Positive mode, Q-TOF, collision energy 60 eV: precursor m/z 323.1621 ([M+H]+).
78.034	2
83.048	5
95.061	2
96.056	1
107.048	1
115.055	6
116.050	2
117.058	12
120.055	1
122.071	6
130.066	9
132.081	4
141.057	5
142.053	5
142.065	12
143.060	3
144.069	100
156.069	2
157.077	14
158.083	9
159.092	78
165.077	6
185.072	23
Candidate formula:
C17H18N6O
From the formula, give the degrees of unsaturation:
12
Report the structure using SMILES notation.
Cc1cc(NC(=O)NC2CCc3ncnn3C2)c2ncccc2c1
